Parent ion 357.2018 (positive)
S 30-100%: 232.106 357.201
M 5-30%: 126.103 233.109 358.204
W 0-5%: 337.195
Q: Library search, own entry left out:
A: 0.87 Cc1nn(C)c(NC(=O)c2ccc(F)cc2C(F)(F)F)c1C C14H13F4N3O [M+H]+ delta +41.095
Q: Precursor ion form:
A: [M+H]+
Q: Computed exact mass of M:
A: 356.1936
Q: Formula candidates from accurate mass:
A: C16H34FO3PS (-1.4 ppm), C11H29N6O5P (+2.3 ppm), C16H23F3N6 (+2.5 ppm), C18H24N6O2 (-4.4 ppm), C17H29ClN4O2 (-9.5 ppm); 46 CHNOPSFCl formulas within 10 ppm
Q: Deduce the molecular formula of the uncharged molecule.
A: C16H23F3N6
Q: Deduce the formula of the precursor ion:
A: C16H24F3N6+
Q: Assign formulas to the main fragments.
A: 232.106 C10H13F3N3+; 126.103 C6H12N3+
Q: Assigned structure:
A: n1cnn(CC(C)C)c1CN1CCCC(c2ncc(C(F)(F)F)[nH]2)C1
Q: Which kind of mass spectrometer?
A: Bruker timsTOF Pro 2
Q: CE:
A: 20 eV
Q: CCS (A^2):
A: 179.8
